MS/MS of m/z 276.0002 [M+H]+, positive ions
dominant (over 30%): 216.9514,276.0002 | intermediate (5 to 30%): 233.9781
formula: C8H10IN3
precursor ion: C8H11IN3+
fragments: 216.9514 C7H6I+
smiles: NC(N)=NCc1cccc(I)c1
name: Iobenguane
instrument: Orbitrap ID-X
collision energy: NCE 20%
